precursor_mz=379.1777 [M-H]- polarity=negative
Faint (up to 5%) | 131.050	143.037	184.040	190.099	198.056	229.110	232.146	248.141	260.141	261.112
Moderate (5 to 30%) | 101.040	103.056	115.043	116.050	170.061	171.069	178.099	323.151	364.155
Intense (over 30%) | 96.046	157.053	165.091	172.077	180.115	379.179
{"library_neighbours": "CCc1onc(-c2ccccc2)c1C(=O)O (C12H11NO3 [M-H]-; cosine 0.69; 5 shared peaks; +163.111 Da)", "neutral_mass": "380.1848", "formula": "C21H24N4O3", "fragments": "180.115 C9H14N3O-; 172.077 C11H10NO-; 96.046 C5H6NO-", "smiles": "CCc1onc(-c2ccccc2)c1C(=O)Nc1cc(C2CCCOC2)nn1C", "instrument": "Bruker timsTOF Pro 2", "collision_energy": "40 eV", "ccs": "201.2"}
